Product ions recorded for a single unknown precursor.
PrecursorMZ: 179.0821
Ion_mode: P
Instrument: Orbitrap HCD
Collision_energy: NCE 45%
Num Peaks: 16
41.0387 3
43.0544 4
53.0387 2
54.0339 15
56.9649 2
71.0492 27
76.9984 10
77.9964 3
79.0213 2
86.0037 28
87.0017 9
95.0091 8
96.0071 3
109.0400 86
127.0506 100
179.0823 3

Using [M+H-H2O]+, the arithmetic 179.0821 + 17.0033 gives 196.0854 Da for M.
Mass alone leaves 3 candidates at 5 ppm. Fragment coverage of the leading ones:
C6H13FN2O4 -2.8 ppm, 20%
C9H12N2O3 +3.0 ppm, 79%
The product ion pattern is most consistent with C9H12N2O3 (mass error +3.0 ppm, RDBE 5).
Taking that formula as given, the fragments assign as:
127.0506 C5H7N2O2+, loss of C4H4
109.0400 C5H5N2O+, loss of C4H6O
71.0492 C4H7O+, loss of C5H4N2O
43.0544 C3H7+, loss of C6H4N2O2
41.0387 C3H5+, loss of C6H6N2O2
Annotated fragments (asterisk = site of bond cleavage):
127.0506 *c1cc(C(=O)O)nn1C
109.0400 *C(=O)c1cc(*)n(C)n1
71.0492 *C1CCCO1
Identified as Cn1nc(C(=O)O)cc1C1CCCO1 (molecular formula C9H12N2O3).
